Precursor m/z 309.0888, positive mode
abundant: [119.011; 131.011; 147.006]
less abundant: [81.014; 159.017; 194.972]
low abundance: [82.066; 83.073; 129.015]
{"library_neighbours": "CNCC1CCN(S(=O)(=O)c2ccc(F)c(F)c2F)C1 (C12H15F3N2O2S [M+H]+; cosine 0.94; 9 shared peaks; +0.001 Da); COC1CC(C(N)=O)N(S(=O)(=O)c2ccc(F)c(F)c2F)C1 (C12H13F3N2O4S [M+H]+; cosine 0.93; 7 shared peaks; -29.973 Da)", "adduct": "[M+H]+", "formula": "C12H15F3N2O2S", "name": "N-methyl-1-(2,4,5-trifluorobenzenesulfonyl)piperidin-4-amine", "smiles": "CNC1CCN(S(=O)(=O)c2cc(F)c(F)cc2F)CC1", "instrument": "Bruker timsTOF Pro 2", "collision_energy": "60 eV", "ccs": "161.1"}
